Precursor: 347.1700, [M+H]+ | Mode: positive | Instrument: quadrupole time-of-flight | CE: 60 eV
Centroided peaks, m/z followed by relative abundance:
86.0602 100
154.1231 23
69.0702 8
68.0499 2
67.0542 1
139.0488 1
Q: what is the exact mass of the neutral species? 346.1617. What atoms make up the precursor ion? C15H22F3N4O2+. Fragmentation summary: 154.1231 C9H16NO+; 86.0602 C4H8NO+; 69.0702 C5H9+. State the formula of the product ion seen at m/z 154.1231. C9H16NO+. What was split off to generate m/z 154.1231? C6H6F3N3O. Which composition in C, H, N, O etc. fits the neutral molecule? C15H21F3N4O2. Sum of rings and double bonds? 6. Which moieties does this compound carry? amide, tertiary amine, morpholine, pyrazole, trifluoromethyl. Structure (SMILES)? O=C(Nc1cnn(CC(F)(F)F)c1)C1COCCN1CC1CCC1. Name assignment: 4-(cyclobutylmethyl)-N-[1-(2,2,2-trifluoroethyl)-1H-pyrazol-4-yl]morpholine-3-carboxamide.
